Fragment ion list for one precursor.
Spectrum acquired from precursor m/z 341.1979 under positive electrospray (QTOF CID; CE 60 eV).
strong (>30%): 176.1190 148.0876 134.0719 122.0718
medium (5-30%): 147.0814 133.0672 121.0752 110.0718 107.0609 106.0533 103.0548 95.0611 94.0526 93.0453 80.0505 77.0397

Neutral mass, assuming [M+H]+: 341.1979 - 1.0073 = 340.1906 Da.
39 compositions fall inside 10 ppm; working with C19H24N4O2 (+2.1 ppm; RDBE 10).
Annotated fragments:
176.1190 C10H14N3+, loss of C9H11NO2
148.0876 C8H10N3+, loss of C11H15NO2
134.0719 C7H8N3+, loss of C12H17NO2
122.0718 C6H8N3+, loss of C13H17NO2
95.0611 C5H7N2+, loss of C14H18N2O2
Fragment-to-structure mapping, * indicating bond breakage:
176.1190 *C1CCCN(c2ccc(C)nn2)C1
95.0611 *c1ccc(C)nn1
The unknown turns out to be (2S)-2-hydroxy-N-[1-(6-methylpyridazin-3-yl)piperidin-3-yl]-3-phenylpropanamide; its formula is C19H24N4O2 and its SMILES is Cc1ccc(N2CCCC(NC(=O)C(O)Cc3ccccc3)C2)nn1.
